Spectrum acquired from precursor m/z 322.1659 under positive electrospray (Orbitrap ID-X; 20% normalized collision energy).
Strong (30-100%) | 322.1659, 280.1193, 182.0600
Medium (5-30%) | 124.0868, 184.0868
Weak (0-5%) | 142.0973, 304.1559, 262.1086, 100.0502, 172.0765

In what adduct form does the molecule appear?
[M+H]+
Calculate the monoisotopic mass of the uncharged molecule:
321.1590
Candidate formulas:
C18H27NS2 (+0.4 ppm), C18H19N5O (-1.0 ppm), C17H23NO5 (+3.1 ppm), C15H28FNOS2 (-3.1 ppm), C15H25F2NO2S (+3.8 ppm); 12 CHNOPSFCl formulas within 5 ppm
Formula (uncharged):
C18H19N5O
Assign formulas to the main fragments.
280.1193 C15H14N5O+; 182.0600 C12H8NO+; 124.0868 C6H10N3+
2D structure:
c1(C(=O)NCc2ncnn2C(C)C)cncc(-c2ccccc2)c1
